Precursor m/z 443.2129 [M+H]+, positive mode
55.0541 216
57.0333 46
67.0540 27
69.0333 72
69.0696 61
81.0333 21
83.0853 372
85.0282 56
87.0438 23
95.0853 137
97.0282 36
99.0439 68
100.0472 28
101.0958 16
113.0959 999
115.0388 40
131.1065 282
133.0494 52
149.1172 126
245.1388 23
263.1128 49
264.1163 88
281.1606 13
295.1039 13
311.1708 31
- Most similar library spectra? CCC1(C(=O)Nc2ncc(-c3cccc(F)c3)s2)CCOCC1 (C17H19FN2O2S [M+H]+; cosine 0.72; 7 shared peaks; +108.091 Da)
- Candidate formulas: C14H31ClN8O6 (+0.3 ppm), C18H34O12 (+1.4 ppm), C20H31FN4O4S (+1.4 ppm), C18H33F3N4OS2 (+1.9 ppm), C18H33F2N2O6P (+2.7 ppm); 75 CHNOPSFCl formulas within 5 ppm
- Which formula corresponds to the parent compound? C18H34O12
- Chemotaxonomic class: Fatty Acyls / Fatty acyl glycosides
- Please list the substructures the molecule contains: alcohol, glycoside
- Annotated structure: OC(CO)(CCOC1OC(COC2OCC(O)(CO)C2O)C(O)C(O)C1O)C(C)C
- Instrument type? Orbitrap ID-X
- Collision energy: merged NCE 15/20/60
